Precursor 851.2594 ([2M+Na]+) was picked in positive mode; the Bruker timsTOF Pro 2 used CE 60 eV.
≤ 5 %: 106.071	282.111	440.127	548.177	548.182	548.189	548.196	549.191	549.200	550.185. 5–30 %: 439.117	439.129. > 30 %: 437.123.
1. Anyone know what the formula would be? C22H23ClN2O4
2. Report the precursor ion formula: C44H46Cl2N4NaO8+
3. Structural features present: carboxylic acid, amide, benzene ring, aryl chloride
4. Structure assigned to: rac-(1R,3S)-3-{3-[(2-chlorophenyl)formamido]-3-phenylpropanamido}cyclopentane-1-carboxylic acid
5. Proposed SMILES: O=C(CC(NC(=O)c1ccccc1Cl)c1ccccc1)NC1CCC(C(=O)O)C1
